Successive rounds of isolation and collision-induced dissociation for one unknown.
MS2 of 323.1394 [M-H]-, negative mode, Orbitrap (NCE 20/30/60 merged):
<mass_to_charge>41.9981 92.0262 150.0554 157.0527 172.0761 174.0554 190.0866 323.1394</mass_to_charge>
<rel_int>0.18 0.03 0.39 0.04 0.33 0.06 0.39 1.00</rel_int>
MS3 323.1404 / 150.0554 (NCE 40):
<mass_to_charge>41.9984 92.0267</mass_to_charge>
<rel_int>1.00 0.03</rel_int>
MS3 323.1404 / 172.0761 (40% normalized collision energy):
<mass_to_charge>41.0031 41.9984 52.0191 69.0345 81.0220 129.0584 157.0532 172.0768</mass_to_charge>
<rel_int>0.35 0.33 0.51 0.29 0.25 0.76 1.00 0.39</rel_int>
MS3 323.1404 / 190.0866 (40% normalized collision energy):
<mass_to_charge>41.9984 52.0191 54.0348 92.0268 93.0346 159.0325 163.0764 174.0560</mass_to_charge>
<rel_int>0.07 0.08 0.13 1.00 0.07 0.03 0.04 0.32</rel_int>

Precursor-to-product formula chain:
C19H19N2O3-, minus C11H11NO gives C8H8NO2-
C19H19N2O3-, minus C8H9NO2 gives C11H10NO-
C19H19N2O3-, minus C8H7NO gives C11H12NO2-
- Provide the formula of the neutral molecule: C19H20N2O3
- Elucidated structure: COc1cccc(C(=O)NC2CCC(=O)NC2c2ccccc2)c1
